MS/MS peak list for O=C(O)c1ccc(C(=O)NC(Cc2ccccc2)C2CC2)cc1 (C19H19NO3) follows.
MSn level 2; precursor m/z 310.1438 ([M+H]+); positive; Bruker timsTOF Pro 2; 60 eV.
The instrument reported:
65.0386 (23%) "C5H5+" / 75.0232 (5%) "C6H3+" / 77.0386 (10%) "C6H5+" / 79.0542 (6%) "C6H7+" / 91.0543 (100%) "C7H7+" / 93.0334 (12%) "C6H5O+" / 103.0180 (6%) "C7H3O+" / 103.0544 (6%) "C8H7+" / 105.0699 (23%) "C8H9+" / 115.0544 (41%) "C9H7+" / 117.0699 (30%) "C9H9+" / 121.0288 (40%) "C7H5O2+" / 128.0623 (13%) "C10H8+" / 129.0699 (18%) "C10H9+" / 130.0771 (15%) "C10H10+" / 149.0257 (27%)
